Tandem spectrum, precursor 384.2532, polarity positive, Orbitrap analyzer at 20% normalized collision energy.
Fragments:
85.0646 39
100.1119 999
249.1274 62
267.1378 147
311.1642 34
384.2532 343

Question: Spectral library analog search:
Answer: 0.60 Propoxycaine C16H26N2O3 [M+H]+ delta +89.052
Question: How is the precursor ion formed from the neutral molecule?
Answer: [M+H]+
Question: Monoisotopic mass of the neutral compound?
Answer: 383.2460
Question: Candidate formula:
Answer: C24H33NO3
Question: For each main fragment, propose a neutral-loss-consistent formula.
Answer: 311.1642 C20H23O3+, 267.1378 C18H19O2+, 249.1274 C18H17O+, 100.1119 C6H14N+, 85.0646 C5H9O+
Question: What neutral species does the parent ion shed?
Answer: C4H11N (diethylamine) to 311.1642
Question: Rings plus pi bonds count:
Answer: 9
Question: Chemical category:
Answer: Benzenoids > Naphthalenes
Question: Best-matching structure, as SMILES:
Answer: CCN(CC)CCOC(=O)C(Cc1cccc2ccccc12)CC1CCCO1
